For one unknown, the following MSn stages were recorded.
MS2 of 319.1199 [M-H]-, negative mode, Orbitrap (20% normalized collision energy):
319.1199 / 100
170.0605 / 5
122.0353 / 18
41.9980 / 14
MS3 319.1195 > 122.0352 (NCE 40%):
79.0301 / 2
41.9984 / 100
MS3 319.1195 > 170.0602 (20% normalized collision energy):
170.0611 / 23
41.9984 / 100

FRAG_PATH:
C18H15N4O2- -(C13H11NO)-> C5H4N3O-
C18H15N4O2- -(C7H7N3O)-> C11H8NO-
- What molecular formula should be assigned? C18H16N4O2
- Assigned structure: O=C(NCCNC(=O)c1cnccn1)c1ccc2ccccc2c1
